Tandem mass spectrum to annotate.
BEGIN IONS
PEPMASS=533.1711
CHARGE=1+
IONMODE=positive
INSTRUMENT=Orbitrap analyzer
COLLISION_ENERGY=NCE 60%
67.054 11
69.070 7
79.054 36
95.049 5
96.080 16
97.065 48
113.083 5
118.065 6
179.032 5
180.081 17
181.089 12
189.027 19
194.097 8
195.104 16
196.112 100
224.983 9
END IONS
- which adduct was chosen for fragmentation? [M+H]+
- Give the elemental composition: C27H27F3N2O4S
- Name: SMAP-2
- What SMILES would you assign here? FC(F)(F)Oc1ccc(S(=O)(=O)NC2CCCC(N3c4ccccc4CCc4ccccc43)C2O)cc1
